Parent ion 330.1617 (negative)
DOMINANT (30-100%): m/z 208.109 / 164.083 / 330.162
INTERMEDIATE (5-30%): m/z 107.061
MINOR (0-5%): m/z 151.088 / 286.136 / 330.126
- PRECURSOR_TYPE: [M-H]-
- Deduce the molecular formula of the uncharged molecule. C18H22FN3O2
- Fragmentation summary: 208.109 C10H14N3O2-, 164.083 C8H10N3O-, 151.088 C8H11N2O-, 107.061 C6H7N2-
- Give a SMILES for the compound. CC1Cc2c(C(=O)N(C)CCc3ccc(F)cc3)n[nH]c2C(C)O1
- Instrument: Bruker timsTOF Pro 2
- Which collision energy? 20/40/60 eV combined
- CCS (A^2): 183.4
